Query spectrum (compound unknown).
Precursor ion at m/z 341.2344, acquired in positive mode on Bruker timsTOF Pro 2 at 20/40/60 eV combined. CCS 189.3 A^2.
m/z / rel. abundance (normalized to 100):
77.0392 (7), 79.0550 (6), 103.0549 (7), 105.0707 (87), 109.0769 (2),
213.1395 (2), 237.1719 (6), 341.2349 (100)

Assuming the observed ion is [M+H]+, M is 341.2344 - 1.0073 = 340.2271 Da.
10 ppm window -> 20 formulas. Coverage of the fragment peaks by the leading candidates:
C17H29FN4O2 -1.0 ppm, 93%
C20H28N4O +2.4 ppm, 95%
C18H33N2O2P -2.5 ppm, 93%
C17H32N4OS -7.5 ppm, 93%
Preferred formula C20H28N4O -- +2.4 ppm, RDBE 9, strongest fragment support.
Product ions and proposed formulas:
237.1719 C12H21N4O+, loss of C8H8
105.0707 C8H9+, loss of C12H20N4O
103.0549 C8H7+, loss of C12H22N4O
79.0550 C6H7+, loss of C14H22N4O
77.0392 C6H5+, loss of C14H24N4O; phenyl
The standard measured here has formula C20H28N4O and structure Cc1ccc(Cn2nc(C)c(CCC(=O)N3CCC(N)C3)c2C)cc1.
